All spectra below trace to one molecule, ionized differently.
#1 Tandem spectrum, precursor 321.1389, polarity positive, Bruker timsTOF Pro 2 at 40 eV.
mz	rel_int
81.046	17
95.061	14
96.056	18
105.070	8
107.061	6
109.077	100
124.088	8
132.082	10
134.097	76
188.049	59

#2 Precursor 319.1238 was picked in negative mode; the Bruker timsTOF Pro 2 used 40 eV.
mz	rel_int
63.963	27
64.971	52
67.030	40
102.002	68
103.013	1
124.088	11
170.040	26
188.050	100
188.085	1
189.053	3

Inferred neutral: 320.1316 from 321.1389 as [M+H]+, 320.1311 from 319.1238 as [M-H]-
formula	C15H20N4O2S
fragments	from the [M+H]+ precursor, 134.097 C9H12N+; 132.082 C9H10N+; 109.077 C6H9N2+; 95.061 C5H7N2+; 81.046 C4H5N2+
smiles	O=S(=O)(NCCCn1cccn1)N1CCc2ccccc2C1
name	N-[3-(1H-pyrazol-1-yl)propyl]-1,2,3,4-tetrahydroisoquinoline-2-sulfonamide
